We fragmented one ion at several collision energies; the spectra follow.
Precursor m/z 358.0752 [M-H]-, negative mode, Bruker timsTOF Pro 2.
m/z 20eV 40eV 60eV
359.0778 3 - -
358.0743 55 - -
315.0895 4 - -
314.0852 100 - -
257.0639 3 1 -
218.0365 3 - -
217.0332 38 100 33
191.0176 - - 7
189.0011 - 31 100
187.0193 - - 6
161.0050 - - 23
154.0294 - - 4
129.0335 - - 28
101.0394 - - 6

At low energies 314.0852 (C17H16NO3S-) dominates the spectrum; 189.0011 (C10H5O2S-) does so at high energies.
- Fragment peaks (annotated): 314.0852 C17H16NO3S-; 217.0332 C12H9O2S-; 189.0011 C10H5O2S-; 161.0050 C9H5OS-
- Best-fit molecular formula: C18H17NO5S
- SMILES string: O=C(O)C1CCCN1C(=O)c1ccc(-c2ccc3c(c2)OCCO3)s1
- Which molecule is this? 1-[5-(2,3-dihydro-1,4-benzodioxin-6-yl)thiophene-2-carbonyl]pyrrolidine-2-carboxylic acid
